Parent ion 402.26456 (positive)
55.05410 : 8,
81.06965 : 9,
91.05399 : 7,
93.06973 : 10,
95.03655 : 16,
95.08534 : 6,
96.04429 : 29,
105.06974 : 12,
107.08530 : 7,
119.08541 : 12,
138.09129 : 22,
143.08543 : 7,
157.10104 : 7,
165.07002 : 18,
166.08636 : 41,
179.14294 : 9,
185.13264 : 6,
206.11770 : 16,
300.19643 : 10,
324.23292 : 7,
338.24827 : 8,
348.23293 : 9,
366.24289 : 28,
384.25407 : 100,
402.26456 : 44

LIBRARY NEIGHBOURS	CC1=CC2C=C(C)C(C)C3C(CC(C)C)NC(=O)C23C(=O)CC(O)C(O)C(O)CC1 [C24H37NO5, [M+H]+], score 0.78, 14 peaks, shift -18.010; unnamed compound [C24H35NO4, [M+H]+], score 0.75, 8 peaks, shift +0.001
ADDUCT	[M+H]+
FORMULA	C24H35NO4
FRAGMENTS	384.25407 C24H34NO3+; 366.24289 C24H32NO2+; 206.11770 C12H16NO2+; 96.04429 C5H6NO+; 95.03655 C5H5NO+
NEUTRAL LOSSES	H2O (water) to 384.25407; H4O2 (two waters) to 366.24289
RDBE	8
SMILES	CC1=CC2C=C(C)C(C)C3C(CC(C)C)NC(=O)C23C(=O)C=CC(O)C(O)CC1
NAME	Aspochalasin D
REPORTED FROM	Aspergillus microcysticus, Aspergillus flavipes and 1 more
INSTRUMENT	Orbitrap ID-X, MSn scans merged into one pseudo-MS2
COLLISION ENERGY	merged NCE 20/30/40/60
